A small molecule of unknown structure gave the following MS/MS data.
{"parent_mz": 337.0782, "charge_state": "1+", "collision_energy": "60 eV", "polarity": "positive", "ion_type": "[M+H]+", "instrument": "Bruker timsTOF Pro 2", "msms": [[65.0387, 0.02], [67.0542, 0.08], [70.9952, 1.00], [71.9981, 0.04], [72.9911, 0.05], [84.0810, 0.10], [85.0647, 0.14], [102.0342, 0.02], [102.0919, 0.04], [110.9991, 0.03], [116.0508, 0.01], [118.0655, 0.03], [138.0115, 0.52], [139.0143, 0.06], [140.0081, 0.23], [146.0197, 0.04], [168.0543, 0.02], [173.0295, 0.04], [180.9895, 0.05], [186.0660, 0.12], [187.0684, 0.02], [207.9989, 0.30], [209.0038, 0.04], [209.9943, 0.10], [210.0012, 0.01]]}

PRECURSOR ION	C16H18ClN2O2S+
FRAGMENTS	207.9989 C10H7ClNS+; 102.0919 C5H12NO+; 85.0647 C5H9O+; 84.0810 C5H10N+; 67.0542 C5H7+
FORMULA	C16H17ClN2O2S
SMILES	O=C(Cc1csc(-c2ccc(Cl)cc2)n1)NCC1CCCO1
